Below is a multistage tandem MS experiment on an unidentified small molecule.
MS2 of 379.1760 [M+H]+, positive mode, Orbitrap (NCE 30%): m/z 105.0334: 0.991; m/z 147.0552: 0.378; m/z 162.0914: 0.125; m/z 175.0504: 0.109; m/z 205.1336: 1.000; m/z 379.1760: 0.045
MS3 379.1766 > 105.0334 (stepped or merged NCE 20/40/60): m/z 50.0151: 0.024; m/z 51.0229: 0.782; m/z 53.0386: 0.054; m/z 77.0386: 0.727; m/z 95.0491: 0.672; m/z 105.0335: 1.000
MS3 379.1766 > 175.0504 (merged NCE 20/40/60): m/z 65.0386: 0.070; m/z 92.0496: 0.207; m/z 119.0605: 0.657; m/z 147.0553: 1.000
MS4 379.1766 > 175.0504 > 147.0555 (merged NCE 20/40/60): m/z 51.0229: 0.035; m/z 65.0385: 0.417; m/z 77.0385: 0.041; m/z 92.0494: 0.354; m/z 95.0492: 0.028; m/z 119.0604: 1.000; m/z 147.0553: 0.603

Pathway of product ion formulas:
C21H23N4O3+ -(C14H18N4O2)-> C7H5O+
C21H23N4O3+ -(C12H16N2O)-> C9H7N2O2+ -(CO)-> C8H7N2O+
formula: C21H22N4O3
smiles: C1CN(C(=O)c2ccccc2)CCCN1C(=O)Cn1c(=O)[nH]c2ccccc21
